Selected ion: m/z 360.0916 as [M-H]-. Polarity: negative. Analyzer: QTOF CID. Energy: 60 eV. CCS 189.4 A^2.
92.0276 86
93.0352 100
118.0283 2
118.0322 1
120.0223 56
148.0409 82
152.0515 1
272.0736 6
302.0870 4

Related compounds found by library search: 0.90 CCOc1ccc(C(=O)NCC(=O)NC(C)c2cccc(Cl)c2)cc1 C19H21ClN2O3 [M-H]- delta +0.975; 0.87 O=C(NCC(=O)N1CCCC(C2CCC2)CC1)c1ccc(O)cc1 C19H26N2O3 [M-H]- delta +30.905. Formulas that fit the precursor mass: C17H17FN3O3P (-0.8 ppm), C18H19NO5S (+1.3 ppm), C11H16F5N5OS (-1.9 ppm), C14H13ClFN9 (+6.2 ppm), C14H15N7O3S (+8.8 ppm); 97 CHNOPSFCl formulas within 10 ppm. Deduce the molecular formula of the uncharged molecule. C18H19NO5S. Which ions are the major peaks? 148.0409 C8H6NO2-, 93.0352 C6H5O-, 92.0276 C6H4O-. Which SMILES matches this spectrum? CC1(CNC(=O)c2ccc(OCC(=O)O)cc2)OCCc2sccc21.
